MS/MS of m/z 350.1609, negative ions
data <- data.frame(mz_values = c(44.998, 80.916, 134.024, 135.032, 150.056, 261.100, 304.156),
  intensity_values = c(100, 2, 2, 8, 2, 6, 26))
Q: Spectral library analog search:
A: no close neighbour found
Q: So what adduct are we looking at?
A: [M+HCOO]-
Q: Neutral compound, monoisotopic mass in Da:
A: 305.1627
Q: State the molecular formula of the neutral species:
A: C17H23NO4
Q: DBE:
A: 7
Q: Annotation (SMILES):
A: CCC1OCCC1C(=O)NC1CCOc2ccc(OC)cc21
Q: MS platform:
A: Orbitrap ID-X
Q: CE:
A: NCE 15/20/60 merged
